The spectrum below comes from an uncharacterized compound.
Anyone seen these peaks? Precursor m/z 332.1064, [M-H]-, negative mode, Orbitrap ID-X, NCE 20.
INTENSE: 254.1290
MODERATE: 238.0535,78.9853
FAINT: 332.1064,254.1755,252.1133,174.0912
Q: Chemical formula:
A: C16H19N3O3S
Q: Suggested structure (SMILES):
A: Cc1ccc(C)c(N(CC(=O)Nc2cccnc2)S(C)(=O)=O)c1
